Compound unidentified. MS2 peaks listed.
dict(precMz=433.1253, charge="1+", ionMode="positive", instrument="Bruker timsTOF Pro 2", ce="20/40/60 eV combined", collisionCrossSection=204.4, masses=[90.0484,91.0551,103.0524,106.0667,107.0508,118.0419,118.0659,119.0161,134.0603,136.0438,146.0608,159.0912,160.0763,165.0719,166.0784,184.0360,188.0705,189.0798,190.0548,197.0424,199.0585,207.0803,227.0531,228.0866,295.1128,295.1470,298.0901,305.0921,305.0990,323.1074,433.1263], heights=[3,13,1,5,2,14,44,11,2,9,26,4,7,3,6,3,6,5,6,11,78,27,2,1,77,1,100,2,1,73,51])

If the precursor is [M+H]+, then M = 433.1253 - 1.0073 = 432.1180 Da.
274 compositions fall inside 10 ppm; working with C21H24N2O4S2 (+0.6 ppm; RDBE 11).
MS2 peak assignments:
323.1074 C15H19N2O4S+, loss of C6H6S
298.0901 C17H16NO2S+, loss of C4H9NO2S
199.0585 C13H11S+, loss of C8H14N2O4S
146.0608 C9H8NO+, loss of C12H17NO3S2
118.0659 C8H8N+, loss of C13H17NO4S2
Pieces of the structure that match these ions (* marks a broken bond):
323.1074 *C(C(=O)NCCC(=O)NC1CCS(=O)(=O)C1)c1ccccc1
298.0901 *C(=O)CCNC(=O)C(Sc1ccccc1)c1ccccc1
199.0585 *C(Sc1ccccc1)c1ccccc1
146.0608 *CNC(=O)C(*)c1ccccc1
Confirmed: O=C(CCNC(=O)C(Sc1ccccc1)c1ccccc1)NC1CCS(=O)(=O)C1 (C21H24N2O4S2).
